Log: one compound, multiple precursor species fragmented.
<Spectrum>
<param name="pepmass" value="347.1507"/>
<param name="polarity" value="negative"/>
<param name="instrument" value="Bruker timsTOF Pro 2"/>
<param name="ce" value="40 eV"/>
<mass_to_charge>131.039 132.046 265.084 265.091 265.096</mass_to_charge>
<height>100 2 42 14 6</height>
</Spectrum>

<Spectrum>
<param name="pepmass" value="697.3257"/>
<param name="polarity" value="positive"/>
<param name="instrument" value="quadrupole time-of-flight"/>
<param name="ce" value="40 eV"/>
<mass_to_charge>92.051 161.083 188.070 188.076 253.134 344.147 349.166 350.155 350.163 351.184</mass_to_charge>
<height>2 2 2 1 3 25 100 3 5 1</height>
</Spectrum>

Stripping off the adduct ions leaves 348.1580 from 347.1507 as [M-H]-; 348.1592 from 697.3257 as [2M+H]+.
{"formula": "C20H20N4O2", "fragments": "from the [2M+H]+ precursor, 349.166 C20H21N4O2+", "smiles": "c1ccncc1CN(CCC#N)C(=O)c1cc2ccc(OCC)cc2[nH]1"}
